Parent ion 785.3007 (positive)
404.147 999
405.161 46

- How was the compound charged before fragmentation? [2M+Na]+
- What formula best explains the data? C22H23NO5
- Instrument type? Bruker timsTOF Pro 2
- Energy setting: 20 eV
